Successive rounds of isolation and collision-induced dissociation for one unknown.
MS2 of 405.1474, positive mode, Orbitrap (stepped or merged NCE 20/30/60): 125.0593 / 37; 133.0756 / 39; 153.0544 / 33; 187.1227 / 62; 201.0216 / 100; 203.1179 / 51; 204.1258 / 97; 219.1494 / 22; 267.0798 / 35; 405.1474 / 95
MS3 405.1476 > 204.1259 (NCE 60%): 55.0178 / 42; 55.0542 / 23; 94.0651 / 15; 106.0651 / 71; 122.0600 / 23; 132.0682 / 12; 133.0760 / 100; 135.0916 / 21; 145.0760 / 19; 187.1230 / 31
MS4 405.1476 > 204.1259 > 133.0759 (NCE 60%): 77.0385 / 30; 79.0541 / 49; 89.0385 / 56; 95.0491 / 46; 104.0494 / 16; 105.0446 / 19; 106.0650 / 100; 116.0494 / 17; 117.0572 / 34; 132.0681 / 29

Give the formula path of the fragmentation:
C20H25N2O5S+ -(C8H9O4S)-> C12H16N2O+ -(C4H7O)-> C8H9N2+
ADDUCT	[M+H]+
FORMULA	C20H24N2O5S
SMILES	COc1ccc(S(=O)(=O)Nc2ccc(C)c(N3CCCCC3=O)c2)c(OC)c1
